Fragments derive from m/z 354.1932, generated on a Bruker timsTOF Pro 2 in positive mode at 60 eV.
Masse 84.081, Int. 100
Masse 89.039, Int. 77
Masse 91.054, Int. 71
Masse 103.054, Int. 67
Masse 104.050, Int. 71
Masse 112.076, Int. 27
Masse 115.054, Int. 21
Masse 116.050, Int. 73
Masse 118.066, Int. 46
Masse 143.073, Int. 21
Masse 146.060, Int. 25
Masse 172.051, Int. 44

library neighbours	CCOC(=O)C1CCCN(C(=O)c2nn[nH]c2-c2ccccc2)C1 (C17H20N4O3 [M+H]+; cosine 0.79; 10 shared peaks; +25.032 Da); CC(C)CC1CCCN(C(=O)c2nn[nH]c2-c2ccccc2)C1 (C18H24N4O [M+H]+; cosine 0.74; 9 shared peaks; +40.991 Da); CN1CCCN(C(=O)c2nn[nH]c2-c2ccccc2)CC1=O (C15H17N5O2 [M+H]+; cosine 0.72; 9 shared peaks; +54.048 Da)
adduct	[M+H]+
neutral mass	353.1852
candidate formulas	C14H26F3N5S (-0.5 ppm), C10H25FN9O2P (+1.8 ppm), C19H23N5O2 (+2.1 ppm), C24H23N3 (-9.3 ppm), C19H28FNO2S (+9.8 ppm); 34 CHNOPSFCl formulas within 10 ppm
formula	C19H23N5O2
fragments	172.051 C9H6N3O+; 118.066 C8H8N+; 112.076 C6H10NO+; 104.050 C7H6N+; 84.081 C5H10N+
smiles	O=C(NCC1CC1)C1CCCN(C(=O)c2nn[nH]c2-c2ccccc2)C1
